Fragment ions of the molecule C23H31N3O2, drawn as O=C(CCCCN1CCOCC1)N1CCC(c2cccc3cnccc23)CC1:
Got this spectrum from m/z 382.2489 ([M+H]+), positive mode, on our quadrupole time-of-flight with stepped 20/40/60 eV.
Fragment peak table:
(126.092,8) (C7H12NO+)|(141.070,2) (C11H9+)|(142.066,27) (C10H8N+)|(154.066,5) (C11H8N+)|(156.082,3) (C11H10N+)|(167.074,8) (C12H9N+)|(168.081,10) (C12H10N+)|(169.096,7) (C8H13N2O2+)|(170.108,16)|(180.081,8) (C13H10N+)|(181.089,11) (C13H11N+)|(194.097,6) (C14H12N+)|(196.113,19) (C14H14N+)|(211.087,8) (C13H11N2O+)|(213.139,5) (C14H17N2+)|(239.118,9) (C15H15N2O+)|(295.181,100) (C19H23N2O+)|(382.249,98) (C23H32N3O2+)
Collision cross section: 203.2
